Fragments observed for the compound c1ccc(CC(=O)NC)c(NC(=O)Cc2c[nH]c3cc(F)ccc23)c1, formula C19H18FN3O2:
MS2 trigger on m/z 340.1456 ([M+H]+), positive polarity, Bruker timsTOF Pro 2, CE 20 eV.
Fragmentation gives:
| m/z | rel. int. | ion |
|---|---|---|
| 134.0603 | 15 | C8H8NO+ |
| 147.0918 | 17 | C9H11N2+ |
| 148.0560 | 100 | C9H7FN+ |
| 165.1025 | 69 | C9H13N2O+ |
| 176.0511 | 37 | C10H7FNO+ |
| 309.1036 | 4 | C18H14FN2O2+ |
| 340.1460 | 9 | C19H19FN3O2+ |
CCS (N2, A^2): 181.0
